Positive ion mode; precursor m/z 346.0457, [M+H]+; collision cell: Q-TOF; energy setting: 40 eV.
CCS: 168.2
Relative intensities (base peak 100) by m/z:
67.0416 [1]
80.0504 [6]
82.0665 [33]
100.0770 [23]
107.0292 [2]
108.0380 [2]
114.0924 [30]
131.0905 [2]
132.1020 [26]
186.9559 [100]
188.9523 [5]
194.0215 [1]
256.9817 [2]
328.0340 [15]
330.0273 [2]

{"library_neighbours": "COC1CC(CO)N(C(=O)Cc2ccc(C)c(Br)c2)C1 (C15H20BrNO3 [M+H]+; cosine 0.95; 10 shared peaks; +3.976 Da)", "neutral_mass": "345.0376", "formula": "C14H17BrFNO3", "precursor_ion": "C14H18BrFNO3+", "fragments": "186.9559 C7H5BrF+, 132.1020 C6H14NO2+, 114.0924 C6H12NO+, 100.0770 C5H10NO+, 82.0665 C5H8N+", "name": "2-(3-bromo-4-fluorophenyl)-1-[(2S,4S)-2-(hydroxymethyl)-4-methoxypyrrolidin-1-yl]ethan-1-one", "smiles": "Brc1cc(CC(=O)N2CC(OC)CC2CO)ccc1F"}
